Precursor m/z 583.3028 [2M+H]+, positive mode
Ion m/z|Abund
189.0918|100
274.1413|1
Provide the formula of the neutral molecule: C16H21NO4. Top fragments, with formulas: 189.0918 C12H13O2+. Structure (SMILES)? C1CC(c2ccc(C(=O)NC(C)CC(=O)O)cc2)CCO1. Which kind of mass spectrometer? Bruker timsTOF Pro 2. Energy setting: 60 eV. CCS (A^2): 247.4.
